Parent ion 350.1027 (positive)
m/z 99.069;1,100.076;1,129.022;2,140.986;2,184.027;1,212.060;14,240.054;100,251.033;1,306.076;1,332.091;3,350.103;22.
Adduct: [M+H]+
Neutral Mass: 349.0942
Candidate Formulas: C17H16FNO6 (-2.1 ppm), C15H16ClN5O3 (+3.6 ppm), C12H22ClF2NO4S (+8.1 ppm); 95 CHNOPSFCl formulas within 10 ppm
Formula: C15H16ClN5O3
Smiles: O=C(c1ncncc1Cl)N1CCOC(C)C1c1nc(C2CC2)no1
Instrument: Bruker timsTOF Pro 2
Collision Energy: 20 eV
Ccs: 175.1
